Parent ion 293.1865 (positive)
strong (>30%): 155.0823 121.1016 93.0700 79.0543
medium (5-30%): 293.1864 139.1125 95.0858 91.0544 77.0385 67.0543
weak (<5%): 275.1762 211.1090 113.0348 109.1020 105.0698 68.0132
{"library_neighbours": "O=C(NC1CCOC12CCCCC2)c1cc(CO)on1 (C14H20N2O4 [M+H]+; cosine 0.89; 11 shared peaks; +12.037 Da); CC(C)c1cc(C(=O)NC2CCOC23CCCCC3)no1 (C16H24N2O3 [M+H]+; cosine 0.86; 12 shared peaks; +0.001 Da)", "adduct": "[M+H]+", "candidate_formulas": "C9H24N8OS (-0.5 ppm), C16H24N2O3 (+1.8 ppm), C13H25FN2O4 (-2.1 ppm), C13H28N2O3S (-9.7 ppm); 13 CHNOPSFCl formulas within 10 ppm", "formula": "C16H24N2O3", "fragments": "155.0823 C7H11N2O2+; 139.1125 C9H15O+; 121.1016 C9H13+; 95.0858 C7H11+; 93.0700 C7H9+; 91.0544 C7H7+; 79.0543 C6H7+; 77.0385 C6H5+", "smiles": "o1nc(C(C)C)cc1C(=O)NC1CCOC12CCCCC2", "name": "N-{1-oxaspiro[4.5]decan-4-yl}-3-(propan-2-yl)-1,2-oxazole-5-carboxamide", "instrument": "Bruker timsTOF Pro 2", "collision_energy": "stepped 20/40/60 eV", "ccs": "174.1"}
